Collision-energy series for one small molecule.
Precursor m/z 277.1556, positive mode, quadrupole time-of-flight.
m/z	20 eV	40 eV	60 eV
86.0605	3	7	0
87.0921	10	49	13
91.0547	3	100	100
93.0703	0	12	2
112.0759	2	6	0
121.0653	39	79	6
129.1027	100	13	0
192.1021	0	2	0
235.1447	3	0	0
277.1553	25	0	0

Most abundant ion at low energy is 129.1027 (C6H13N2O+); at high energy it is 91.0547 (C7H7+).
1. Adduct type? [M+H]+
2. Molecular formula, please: C15H20N2O3
3. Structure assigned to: 1-(4-acetylpiperazin-1-yl)-2-(2-methoxyphenyl)ethan-1-one
4. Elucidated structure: COc1ccccc1CC(=O)N1CCN(C(C)=O)CC1
